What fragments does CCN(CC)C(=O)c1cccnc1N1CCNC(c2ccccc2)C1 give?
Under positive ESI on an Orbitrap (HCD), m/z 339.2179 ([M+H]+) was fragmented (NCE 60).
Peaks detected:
big peaks (>30%): 223.087, 249.102 | mid-size peaks (5-30%): 91.054, 105.070, 144.081, 147.055, 266.129
